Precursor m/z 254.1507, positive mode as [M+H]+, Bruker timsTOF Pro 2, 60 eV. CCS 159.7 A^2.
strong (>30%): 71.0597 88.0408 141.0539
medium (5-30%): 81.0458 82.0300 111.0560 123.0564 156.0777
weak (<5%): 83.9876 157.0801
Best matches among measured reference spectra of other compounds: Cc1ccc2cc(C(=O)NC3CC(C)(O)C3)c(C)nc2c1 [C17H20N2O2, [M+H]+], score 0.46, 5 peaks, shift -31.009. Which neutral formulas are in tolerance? C12H19N3O3 (+3.1 ppm), C10H24NO4P (-3.4 ppm), C10H21F2N3S (+3.9 ppm), C11H24ClNO3 (-4.1 ppm), C7H20ClN7O (+6.5 ppm); 8 CHNOPSFCl formulas within 10 ppm. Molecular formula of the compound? C12H19N3O3. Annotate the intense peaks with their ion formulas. 123.0564 C6H7N2O+, 111.0560 C5H7N2O+, 81.0458 C4H5N2+. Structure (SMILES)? Cn1cc(NC(=O)CC(C)(C)C)c(=O)n(C)c1=O.
